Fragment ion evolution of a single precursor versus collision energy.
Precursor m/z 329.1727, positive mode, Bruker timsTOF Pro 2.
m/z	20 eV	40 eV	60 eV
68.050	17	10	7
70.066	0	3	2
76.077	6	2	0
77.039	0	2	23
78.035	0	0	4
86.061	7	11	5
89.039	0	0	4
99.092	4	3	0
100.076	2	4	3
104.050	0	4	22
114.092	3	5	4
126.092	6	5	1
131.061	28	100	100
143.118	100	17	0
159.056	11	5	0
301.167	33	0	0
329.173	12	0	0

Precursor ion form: [M+H]+
Main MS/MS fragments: 143.118 C7H15N2O+, 104.050 C7H6N+, 86.061 C4H8NO+, 77.039 C6H5+, 68.050 C4H6N+
Formula: C16H20N6O2
Give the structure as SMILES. CN1CCOC2CN(C(=O)Cc3ccc(-n4cnnn4)cc3)CC21
